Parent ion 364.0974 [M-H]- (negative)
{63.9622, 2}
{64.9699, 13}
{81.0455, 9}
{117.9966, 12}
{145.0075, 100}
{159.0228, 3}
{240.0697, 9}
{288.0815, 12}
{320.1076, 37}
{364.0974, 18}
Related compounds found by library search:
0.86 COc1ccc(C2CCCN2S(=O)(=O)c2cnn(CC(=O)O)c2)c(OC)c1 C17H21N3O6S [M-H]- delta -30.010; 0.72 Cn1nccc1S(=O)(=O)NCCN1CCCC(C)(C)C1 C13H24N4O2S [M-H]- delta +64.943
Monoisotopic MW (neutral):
365.1045
Formula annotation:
C16H19N3O5S
Neutral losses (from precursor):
CO2 (carbon dioxide) to 320.1076
Which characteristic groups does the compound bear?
carboxylic acid, methoxy, sulfonamide, benzene ring, pyrrolidine, pyrazole
What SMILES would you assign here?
COc1cccc(C2CCCN2S(=O)(=O)c2cnn(CC(=O)O)c2)c1
MS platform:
Orbitrap ID-X
Energy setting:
NCE 20%
